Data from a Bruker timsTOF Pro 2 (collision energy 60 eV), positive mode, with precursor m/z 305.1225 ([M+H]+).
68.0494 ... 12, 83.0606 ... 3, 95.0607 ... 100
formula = C12H15F3N4O2
smiles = Cn1cnc(CNC(=O)C2CC(=O)N(CC(F)(F)F)C2)c1
